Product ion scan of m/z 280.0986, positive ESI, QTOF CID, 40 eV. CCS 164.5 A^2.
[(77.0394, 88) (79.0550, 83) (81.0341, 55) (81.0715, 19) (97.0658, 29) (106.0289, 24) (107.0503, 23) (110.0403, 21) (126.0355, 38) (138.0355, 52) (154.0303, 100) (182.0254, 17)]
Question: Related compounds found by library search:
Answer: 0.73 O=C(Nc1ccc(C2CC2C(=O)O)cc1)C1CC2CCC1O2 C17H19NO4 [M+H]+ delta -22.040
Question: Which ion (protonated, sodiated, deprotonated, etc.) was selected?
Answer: [M+H]+
Question: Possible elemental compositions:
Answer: C9H17F4NO2S (-1.0 ppm), C14H14FNO4 (+2.3 ppm), C11H19Cl2N3O (+2.9 ppm), C9H17N3O5S (+8.7 ppm); 28 CHNOPSFCl formulas within 10 ppm
Question: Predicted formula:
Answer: C14H14FNO4
Question: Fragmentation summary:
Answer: 182.0254 C8H5FNO3+, 154.0303 C7H5FNO2+, 138.0355 C7H5FNO+, 126.0355 C6H5FNO+, 110.0403 C6H5FN+, 106.0289 C6H4NO+, 97.0658 C6H9O+, 81.0715 C6H9+
Question: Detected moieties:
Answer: carboxylic acid, amide, benzene ring, aryl fluoride
Question: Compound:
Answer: 3-fluoro-4-{7-oxabicyclo[2.2.1]heptane-2-amido}benzoic acid
Question: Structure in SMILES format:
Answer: O=C(O)c1ccc(NC(=O)C2CC3CCC2O3)c(F)c1
